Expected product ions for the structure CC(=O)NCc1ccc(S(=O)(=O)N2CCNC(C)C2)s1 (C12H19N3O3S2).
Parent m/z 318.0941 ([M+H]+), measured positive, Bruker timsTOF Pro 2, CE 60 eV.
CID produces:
70.0659=0.06 "C4H8N+"; 78.0337=0.09; 83.0607=0.02 "C4H7N2+"; 84.0685=0.05 "C4H8N2+"; 85.0119=0.02 "C4H5S+"; 85.0760=1.00 "C4H9N2+"; 97.0108=0.58 "C5H5S+"; 97.0765=0.16 "C5H9N2+"; 98.0850=0.05 "C5H10N2+"; 99.0067=0.02; 99.0912=0.10 "C5H11N2+"; 112.0219=0.08 "C5H6NS+"; 128.0169=0.02 "C5H6NOS+"
